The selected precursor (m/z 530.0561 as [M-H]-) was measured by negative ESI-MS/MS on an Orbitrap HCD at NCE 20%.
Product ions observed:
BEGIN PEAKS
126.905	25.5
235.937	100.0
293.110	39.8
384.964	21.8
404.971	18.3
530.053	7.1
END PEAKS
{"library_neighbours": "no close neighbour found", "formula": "C21H21F3IN3O2", "rdbe": "11", "class": "Benzene and substituted derivatives / Benzoic acids and derivatives", "smiles": "O=C(c1ccc(F)c(F)c1Nc1ccc(I)cc1F)N1CC(O)(C2CCCCN2)C1", "name": "Cobimetinib"}
